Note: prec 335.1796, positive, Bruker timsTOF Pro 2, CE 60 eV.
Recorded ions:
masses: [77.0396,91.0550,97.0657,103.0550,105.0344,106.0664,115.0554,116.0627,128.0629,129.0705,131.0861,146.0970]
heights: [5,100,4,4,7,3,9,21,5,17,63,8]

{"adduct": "[M+H]+", "formula": "C18H26N2O2S", "smiles": "CSC1(CNC(=O)N2CCCC2c2ccccc2)CCOCC1"}
